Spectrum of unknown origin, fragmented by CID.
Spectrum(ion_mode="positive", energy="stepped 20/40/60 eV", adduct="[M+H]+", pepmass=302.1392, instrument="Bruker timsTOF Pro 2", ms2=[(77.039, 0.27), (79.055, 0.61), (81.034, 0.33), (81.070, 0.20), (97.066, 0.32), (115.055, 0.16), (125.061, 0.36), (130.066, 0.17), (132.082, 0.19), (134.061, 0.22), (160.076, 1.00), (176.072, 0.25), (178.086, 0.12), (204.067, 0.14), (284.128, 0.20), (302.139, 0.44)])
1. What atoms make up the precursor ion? C17H20NO4+
2. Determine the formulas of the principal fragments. 160.076 C10H10NO+; 125.061 C7H9O2+; 97.066 C6H9O+; 81.034 C5H5O+; 79.055 C6H7+
3. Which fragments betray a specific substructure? 77.039 = phenyl
4. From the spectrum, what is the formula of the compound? C17H19NO4
5. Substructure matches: carboxylic acid; amide; benzene ring
6. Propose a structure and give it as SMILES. O=C(Nc1ccc(C2CC2C(=O)O)cc1)C1CC2CCC1O2
